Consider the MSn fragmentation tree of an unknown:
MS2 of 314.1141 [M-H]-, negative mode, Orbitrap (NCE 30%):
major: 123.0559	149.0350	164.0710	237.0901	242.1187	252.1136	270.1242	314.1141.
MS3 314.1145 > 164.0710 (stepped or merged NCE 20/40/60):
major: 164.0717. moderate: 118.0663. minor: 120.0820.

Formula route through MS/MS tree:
C16H16N3O4- -(C7H6N2O2)-> C9H10NO2-
FORMULA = C16H17N3O4
SMILES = Cc1n[nH]c(=O)c(C(=O)N(C)Cc2ccc(C(=O)O)cc2)c1C
